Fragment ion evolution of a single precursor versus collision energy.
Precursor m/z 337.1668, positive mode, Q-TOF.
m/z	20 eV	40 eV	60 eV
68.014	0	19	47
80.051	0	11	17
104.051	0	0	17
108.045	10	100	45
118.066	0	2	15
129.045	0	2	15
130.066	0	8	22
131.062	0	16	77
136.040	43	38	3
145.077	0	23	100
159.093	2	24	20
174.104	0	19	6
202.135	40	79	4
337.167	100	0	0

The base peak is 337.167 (C19H21N4O2+) when the collision energy is low and 145.077 (C9H9N2+) when it is high.
1. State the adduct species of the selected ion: [M+H]+
2. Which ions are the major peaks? 202.135 C12H16N3+, 174.104 C10H12N3+, 159.093 C10H11N2+, 145.077 C9H9N2+, 136.040 C7H6NO2+, 131.062 C8H7N2+, 130.066 C9H8N+, 129.045 C8H5N2+
3. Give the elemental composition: C19H20N4O2
4. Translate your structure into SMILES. N#Cc1ccccc1N1CCCN(C(=O)c2conc2C2CC2)CC1
